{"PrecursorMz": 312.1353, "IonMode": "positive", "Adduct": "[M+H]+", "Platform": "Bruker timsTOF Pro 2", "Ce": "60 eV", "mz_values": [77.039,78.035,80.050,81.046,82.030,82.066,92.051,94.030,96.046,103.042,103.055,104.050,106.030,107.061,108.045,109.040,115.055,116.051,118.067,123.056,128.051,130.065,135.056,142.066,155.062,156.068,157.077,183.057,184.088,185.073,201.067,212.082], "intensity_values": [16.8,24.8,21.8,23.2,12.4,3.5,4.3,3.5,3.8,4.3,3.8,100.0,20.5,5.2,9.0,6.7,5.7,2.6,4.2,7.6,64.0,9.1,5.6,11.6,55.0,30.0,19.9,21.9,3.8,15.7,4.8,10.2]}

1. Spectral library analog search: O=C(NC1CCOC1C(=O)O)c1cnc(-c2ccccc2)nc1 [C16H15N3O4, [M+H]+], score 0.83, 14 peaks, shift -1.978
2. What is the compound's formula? C17H17N3O3
3. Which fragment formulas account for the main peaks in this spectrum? 183.057 C11H7N2O+; 157.077 C10H9N2+; 156.068 C10H8N2+; 155.062 C10H7N2+; 81.046 C4H5N2+; 80.050 C5H6N+; 78.035 C5H4N+; 77.039 C6H5+
4. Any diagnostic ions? 77.039 = phenyl
5. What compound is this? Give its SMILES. O=C(O)CN(C(=O)c1cnc(-c2ccccc2)nc1)C1CCC1
